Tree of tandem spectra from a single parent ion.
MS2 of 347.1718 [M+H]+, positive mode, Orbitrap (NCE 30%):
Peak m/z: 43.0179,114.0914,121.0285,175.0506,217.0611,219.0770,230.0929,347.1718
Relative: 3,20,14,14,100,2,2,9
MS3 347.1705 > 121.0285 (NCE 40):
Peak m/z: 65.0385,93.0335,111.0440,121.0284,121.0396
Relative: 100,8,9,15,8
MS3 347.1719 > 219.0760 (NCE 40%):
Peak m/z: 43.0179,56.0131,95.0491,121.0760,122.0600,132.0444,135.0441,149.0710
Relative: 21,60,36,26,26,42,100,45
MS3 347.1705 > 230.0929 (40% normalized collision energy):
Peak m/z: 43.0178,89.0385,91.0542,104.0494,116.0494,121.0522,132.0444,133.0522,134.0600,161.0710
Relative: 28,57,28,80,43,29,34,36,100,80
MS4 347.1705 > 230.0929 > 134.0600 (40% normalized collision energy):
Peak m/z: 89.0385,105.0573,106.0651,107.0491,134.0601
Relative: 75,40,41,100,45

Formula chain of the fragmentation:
C17H23N4O4+ -(C10H18N4O2)-> C7H5O2+
C17H23N4O4+ -(C6H12N2O)-> C11H11N2O3+
C17H23N4O4+ -(C5H11NO2)-> C12H12N3O2+ -(C4H4N2O)-> C8H8NO+
1. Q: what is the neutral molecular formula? C17H22N4O4
2. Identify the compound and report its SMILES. Cc1nc(COc2ccccc2C(=O)NCC2CN(C)CCO2)no1
